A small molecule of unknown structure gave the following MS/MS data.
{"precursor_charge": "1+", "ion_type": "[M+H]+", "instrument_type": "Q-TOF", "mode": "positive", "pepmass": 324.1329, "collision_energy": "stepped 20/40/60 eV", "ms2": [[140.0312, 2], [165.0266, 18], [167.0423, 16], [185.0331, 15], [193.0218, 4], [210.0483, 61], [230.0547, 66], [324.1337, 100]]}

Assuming [M+H]+, what neutral mass results? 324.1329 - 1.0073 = 323.1256 Da.
Of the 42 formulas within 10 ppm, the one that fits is C16H16F3N3O (+3.3 ppm, RDBE 9).
Fragment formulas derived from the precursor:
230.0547 C9H7F3N3O+, loss of C7H10
210.0483 C9H6F2N3O+, loss of C7H11F
193.0218 C9H3F2N2O+, loss of C7H14FN
185.0331 C8H4F3N2+, loss of C8H13NO
Portions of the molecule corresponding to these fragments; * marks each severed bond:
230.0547 *NC(=O)c1ccc2nc(C(F)(F)F)cn2c1
185.0331 *c1ccc2nc(C(F)(F)F)cn2c1
What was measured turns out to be FC(F)(F)c1cn2cc(C(=O)NC3(C)CC=CCC3)ccc2n1, i.e. C16H16F3N3O.
